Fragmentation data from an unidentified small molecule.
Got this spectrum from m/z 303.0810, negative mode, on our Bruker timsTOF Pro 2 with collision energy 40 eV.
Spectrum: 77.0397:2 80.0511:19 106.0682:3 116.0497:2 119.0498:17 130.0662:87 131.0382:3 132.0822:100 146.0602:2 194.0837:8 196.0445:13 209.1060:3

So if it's [M-H]-, the molecule itself is 303.0810 + 1.0073 = 304.0883 Da.
At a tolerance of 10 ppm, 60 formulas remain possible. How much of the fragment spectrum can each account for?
C15H16N2O3S +0.4 ppm, 99%
C12H17FN2O4S -3.4 ppm, 100%
C9H17N6O2PS +3.8 ppm, 100%
Fragment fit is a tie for C15H16N2O3S and C12H17FN2O4S. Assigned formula C15H16N2O3S (+0.4 ppm, RDBE 9).
Product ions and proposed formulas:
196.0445 C9H10NO2S-, loss of C6H5NO
132.0822 C9H10N-, loss of C6H5NO3S
130.0662 C9H8N-, loss of C6H7NO3S
80.0511 C5H6N-, loss of C10H9NO3S
The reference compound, c1ccc2c(c1)C(N(C)C(=O)c1cc[nH]c1C)CS2(=O)=O, has the formula C15H16N2O3S.
